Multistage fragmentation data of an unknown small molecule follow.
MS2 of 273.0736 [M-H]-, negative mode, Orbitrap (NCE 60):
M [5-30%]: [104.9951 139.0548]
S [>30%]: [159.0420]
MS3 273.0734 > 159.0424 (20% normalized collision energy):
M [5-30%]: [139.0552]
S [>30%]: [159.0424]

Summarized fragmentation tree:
C13H12F3O3- -(C5H6O3)-> C8H6F3-
{"formula": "C13H13F3O3", "smiles": "O=C(O)C1(Cc2ccc(C(F)(F)F)cc2)CCOC1"}
